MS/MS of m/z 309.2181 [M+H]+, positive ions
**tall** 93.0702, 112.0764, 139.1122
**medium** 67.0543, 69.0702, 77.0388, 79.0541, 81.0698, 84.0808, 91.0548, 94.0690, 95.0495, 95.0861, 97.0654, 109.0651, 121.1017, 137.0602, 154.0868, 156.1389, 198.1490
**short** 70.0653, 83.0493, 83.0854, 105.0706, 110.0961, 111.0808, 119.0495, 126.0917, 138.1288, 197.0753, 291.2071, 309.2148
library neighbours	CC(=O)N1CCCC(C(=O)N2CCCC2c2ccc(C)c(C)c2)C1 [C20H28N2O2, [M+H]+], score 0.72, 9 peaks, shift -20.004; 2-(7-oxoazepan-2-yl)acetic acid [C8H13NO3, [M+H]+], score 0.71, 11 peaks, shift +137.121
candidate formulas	C17H28N2O3 (+2.7 ppm), C15H30F2N2S (+3.4 ppm), C14H32N2O3S (-8.2 ppm); 14 CHNOPSFCl formulas within 10 ppm
formula	C17H28N2O3
smiles	CC1(C)C(NC(=O)CC2CCCCC(=O)N2)C2CCCOC21
name	N-{8,8-dimethyl-2-oxabicyclo[4.2.0]octan-7-yl}-2-(7-oxoazepan-2-yl)acetamide
instrument	Bruker timsTOF Pro 2
collision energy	40 eV
ccs	180.6
